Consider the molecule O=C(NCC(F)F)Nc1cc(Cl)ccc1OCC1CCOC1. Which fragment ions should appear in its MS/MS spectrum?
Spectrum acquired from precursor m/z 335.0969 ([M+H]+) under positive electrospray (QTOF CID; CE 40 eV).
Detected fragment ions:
210.068	246
175.099	285
174.092	152
170.001	695
168.021	298
158.073	150
157.089	310
156.022	911
144.022	426
140.026	142
133.053	204
129.070	267
128.027	189
85.065	174
82.047	1000
67.055	150
CCS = 167.7
